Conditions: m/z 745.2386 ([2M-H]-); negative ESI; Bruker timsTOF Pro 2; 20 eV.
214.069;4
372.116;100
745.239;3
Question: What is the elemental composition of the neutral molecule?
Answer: C19H17F2N3O3
Question: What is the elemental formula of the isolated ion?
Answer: C38H33F4N6O6-
Question: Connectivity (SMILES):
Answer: O=C(O)CCN(Cc1cccc(F)c1F)C(=O)Cc1c[nH]c2ncccc12
